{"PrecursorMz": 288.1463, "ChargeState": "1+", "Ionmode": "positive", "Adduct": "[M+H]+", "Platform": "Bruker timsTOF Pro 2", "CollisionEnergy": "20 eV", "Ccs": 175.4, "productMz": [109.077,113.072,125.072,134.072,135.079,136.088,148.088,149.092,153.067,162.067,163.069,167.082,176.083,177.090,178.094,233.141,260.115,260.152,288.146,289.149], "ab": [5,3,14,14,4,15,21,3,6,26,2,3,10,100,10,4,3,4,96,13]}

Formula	C14H17N5O2
Smiles	CCn1cc(OCc2cc(-c3cnn(C)c3C)no2)cn1
